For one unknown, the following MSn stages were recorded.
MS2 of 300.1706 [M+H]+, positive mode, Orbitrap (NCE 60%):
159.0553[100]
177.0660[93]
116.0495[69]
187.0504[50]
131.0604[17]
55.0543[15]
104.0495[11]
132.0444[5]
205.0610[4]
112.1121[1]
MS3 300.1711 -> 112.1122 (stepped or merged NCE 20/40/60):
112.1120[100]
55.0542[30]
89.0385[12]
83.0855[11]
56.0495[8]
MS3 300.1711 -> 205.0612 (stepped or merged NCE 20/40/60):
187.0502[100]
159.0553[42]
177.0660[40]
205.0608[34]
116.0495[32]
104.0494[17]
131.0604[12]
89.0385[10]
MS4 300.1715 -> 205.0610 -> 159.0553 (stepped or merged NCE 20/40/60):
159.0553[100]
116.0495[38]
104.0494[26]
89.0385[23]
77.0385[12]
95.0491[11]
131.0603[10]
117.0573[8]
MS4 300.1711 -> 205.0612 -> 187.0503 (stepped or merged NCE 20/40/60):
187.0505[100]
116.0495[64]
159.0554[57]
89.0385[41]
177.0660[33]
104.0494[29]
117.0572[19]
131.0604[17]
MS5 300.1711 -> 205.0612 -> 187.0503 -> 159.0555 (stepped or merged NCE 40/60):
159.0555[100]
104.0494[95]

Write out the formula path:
C17H22N3O2+ -(C10H8N2O2)-> C7H14N+
FORMULA: C17H21N3O2
SMILES: CC1CCCN(C(=O)c2cccc(-n3cc[nH]c3=O)c2)CC1
